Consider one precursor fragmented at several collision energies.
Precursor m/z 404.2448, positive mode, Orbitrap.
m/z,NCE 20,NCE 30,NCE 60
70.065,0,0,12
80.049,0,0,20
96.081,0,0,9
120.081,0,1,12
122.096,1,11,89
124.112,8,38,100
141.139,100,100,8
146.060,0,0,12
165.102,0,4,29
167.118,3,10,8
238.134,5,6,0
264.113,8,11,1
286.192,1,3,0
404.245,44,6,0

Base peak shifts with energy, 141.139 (C8H17N2+) first, then 124.112 (C8H14N+) at the top of the ramp.
1. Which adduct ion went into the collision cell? [M+H]+
2. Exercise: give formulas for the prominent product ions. 264.113 C16H14N3O+; 167.118 C9H15N2O+; 165.102 C9H13N2O+; 146.060 C9H8NO+; 141.139 C8H17N2+; 124.112 C8H14N+; 122.096 C8H12N+; 120.081 C8H10N+
3. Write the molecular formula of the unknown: C24H29N5O
4. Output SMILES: c1cccc2ncn(Cc3cccc(CNC(=O)NC4CCN5CCCC5C4)c3)c12
